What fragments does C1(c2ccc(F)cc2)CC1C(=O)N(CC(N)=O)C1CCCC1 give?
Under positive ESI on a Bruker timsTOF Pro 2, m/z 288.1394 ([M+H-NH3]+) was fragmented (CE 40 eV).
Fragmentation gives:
mz|Relative intensity
98.097|17
109.046|8
115.055|22
133.046|8
135.061|80
145.046|100
163.056|75
CCS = 169.0
